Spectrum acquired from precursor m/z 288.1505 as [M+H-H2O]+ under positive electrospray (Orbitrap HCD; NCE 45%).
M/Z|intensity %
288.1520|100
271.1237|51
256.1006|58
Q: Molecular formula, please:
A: C19H19N3O
Q: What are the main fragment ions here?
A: 271.1237 C19H15N2+, 256.1006 C18H12N2+
Q: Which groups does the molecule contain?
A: amide, benzene ring, pyridine
Q: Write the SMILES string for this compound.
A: Cc1cc(C)c(NC(=O)c2cc3ccccc3nc2N)c(C)c1
Q: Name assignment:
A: 2-amino-N-(2,4,6-trimethylphenyl)quinoline-3-carboxamide
